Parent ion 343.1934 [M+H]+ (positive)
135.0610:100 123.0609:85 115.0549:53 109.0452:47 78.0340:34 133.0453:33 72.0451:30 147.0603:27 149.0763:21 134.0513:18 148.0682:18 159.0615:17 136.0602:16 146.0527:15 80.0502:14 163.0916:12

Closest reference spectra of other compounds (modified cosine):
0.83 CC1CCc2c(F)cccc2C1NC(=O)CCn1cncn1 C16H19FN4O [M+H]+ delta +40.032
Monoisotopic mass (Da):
342.1856
Which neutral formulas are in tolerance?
C19H23FN4O (+1.6 ppm), C14H26N6O2S (+6.8 ppm), C16H33ClFO2P (-8.6 ppm); 43 CHNOPSFCl formulas within 10 ppm
Elemental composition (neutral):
C19H23FN4O
Proposed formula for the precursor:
C19H24FN4O+
Assign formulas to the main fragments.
135.0610 C9H8F+, 133.0453 C9H6F+, 123.0609 C8H8F+, 109.0452 C7H6F+, 72.0451 C3H6NO+
Key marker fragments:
109.0452 = fluorobenzyl
Which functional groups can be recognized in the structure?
amide; benzene ring; piperidine; aryl fluoride
Please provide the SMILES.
Cc1cc(F)ccc1C1CCN(c2ccc(C(=O)N(C)C)nn2)CC1
Which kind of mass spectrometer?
Bruker timsTOF Pro 2
Collision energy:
60 eV
Collision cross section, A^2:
191.1
